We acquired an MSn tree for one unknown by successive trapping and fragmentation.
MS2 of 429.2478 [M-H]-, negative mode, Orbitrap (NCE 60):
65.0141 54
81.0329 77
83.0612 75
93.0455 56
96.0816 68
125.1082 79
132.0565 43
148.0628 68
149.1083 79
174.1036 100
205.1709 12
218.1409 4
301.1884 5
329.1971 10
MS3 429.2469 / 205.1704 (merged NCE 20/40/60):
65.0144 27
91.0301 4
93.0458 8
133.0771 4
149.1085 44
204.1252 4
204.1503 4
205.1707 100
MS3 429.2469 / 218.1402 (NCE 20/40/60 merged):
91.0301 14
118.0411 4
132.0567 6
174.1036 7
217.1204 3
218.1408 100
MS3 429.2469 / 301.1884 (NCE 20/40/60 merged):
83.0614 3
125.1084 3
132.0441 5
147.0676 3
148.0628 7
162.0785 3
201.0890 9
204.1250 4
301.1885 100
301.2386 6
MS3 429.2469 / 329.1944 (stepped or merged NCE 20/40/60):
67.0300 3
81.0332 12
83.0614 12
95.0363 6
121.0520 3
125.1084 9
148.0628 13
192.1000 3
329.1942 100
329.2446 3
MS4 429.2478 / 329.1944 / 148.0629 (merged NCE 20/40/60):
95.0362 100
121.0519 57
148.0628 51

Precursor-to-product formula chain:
C19H29N10O2-, minus C5H8O2 gives C14H21N10-
- Which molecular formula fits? C19H30N10O2
- Report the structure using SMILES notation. CC(C)(C)n1cc(CN(Cc2cn(CC(=O)O)nn2)Cc2cn(C(C)(C)C)nn2)nn1
- Name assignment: BTTAA
